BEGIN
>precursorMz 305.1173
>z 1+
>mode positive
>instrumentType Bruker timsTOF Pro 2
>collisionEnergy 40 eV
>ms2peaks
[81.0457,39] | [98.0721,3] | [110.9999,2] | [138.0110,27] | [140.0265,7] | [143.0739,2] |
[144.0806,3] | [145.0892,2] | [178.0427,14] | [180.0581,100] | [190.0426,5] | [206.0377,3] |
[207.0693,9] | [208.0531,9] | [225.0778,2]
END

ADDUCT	[M+H]+
NEUTRAL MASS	304.1091
PRECURSOR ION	C15H18ClN4O+
FRAGMENTS	208.0531 C11H11ClNO+; 207.0693 C11H12ClN2+; 190.0426 C11H9ClN+; 180.0581 C10H11ClN+; 178.0427 C10H9ClN+; 140.0265 C7H7ClN+; 138.0110 C7H5ClN+; 81.0457 C4H5N2+
FORMULA	C15H17ClN4O
RDBE	9
GROUPS	amide, aniline nitrogen, benzene ring, pyrrolidine, imidazole, aryl chloride
SMILES	O=C(NCc1c[nH]cn1)C1CCN(c2ccccc2Cl)C1
